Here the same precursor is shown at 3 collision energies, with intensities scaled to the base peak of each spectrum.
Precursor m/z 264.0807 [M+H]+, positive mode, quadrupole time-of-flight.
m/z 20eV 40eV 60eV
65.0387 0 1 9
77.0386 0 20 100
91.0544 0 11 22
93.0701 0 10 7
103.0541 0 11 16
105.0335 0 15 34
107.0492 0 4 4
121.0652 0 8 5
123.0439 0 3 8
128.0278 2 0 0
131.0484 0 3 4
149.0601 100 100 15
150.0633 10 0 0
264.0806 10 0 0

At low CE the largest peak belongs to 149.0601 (C9H9O2+); by high CE, 77.0386 (C6H5+) is largest.
Key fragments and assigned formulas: 149.0601 C9H9O2+; 105.0335 C7H5O+; 103.0541 C8H7+; 91.0544 C7H7+; 77.0386 C6H5+. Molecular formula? C12H13N3O2S. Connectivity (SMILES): Cc1nsc(NCc2cccc3c2OCCO3)n1. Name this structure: N-[(2,3-dihydro-1,4-benzodioxin-5-yl)methyl]-3-methyl-1,2,4-thiadiazol-5-amine.
